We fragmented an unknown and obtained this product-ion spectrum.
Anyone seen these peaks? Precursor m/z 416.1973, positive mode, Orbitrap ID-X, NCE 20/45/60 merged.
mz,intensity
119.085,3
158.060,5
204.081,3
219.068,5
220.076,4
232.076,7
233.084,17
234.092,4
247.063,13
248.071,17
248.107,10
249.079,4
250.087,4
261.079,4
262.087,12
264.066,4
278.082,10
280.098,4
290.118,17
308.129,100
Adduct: [M+H]+
Formula: C25H25N3O3
Smiles: c1(OCC)cc(C(Nc2cc(C)ccn2)c2ccc3cccnc3c2O)ccc1OC
